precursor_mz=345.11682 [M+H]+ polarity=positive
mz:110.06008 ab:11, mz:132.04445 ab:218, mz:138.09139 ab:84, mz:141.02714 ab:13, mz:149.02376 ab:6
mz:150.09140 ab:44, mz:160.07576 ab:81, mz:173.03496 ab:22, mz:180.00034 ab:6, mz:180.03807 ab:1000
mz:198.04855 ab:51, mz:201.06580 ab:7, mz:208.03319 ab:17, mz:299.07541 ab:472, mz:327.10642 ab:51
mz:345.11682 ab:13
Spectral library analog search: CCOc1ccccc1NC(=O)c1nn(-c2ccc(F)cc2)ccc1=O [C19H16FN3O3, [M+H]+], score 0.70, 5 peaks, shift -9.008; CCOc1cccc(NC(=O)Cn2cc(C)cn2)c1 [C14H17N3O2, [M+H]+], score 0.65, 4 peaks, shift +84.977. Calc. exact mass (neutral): 344.1096. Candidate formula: C14H15F3N4O3. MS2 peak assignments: 327.10642 C14H14F3N4O2+; 299.07541 C12H10F3N4O2+; 180.03807 C5H5F3N3O+; 160.07576 C10H10NO+; 150.09140 C9H12NO+; 138.09139 C8H12NO+; 132.04445 C8H6NO+. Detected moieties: amide; benzene ring; trifluoromethyl. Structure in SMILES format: CCOc1ccccc1NC(=O)Cn1nc(C(F)(F)F)n(C)c1=O. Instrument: Orbitrap ID-X. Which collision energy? 30% (normalized).
